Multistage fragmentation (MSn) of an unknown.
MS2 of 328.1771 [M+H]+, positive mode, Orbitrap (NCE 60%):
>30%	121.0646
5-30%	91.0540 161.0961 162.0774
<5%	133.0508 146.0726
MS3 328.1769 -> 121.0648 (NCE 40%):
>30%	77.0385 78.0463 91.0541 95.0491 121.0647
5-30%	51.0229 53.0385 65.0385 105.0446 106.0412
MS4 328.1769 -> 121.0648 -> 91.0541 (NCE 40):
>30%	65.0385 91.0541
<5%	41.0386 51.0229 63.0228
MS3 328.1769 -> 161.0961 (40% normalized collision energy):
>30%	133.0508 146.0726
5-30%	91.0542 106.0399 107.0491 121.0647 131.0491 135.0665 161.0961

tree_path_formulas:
C17H22N5O2+ -(C9H13N5O)-> C8H9O+ -(CH2O)-> C7H7+
C17H22N5O2+ -(C6H9N5O)-> C11H13O+
1. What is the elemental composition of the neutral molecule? C17H21N5O2
2. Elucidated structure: C(c1ccc(OC)cc1)C(C)(O)CNc1ncnc2c1ncn2C
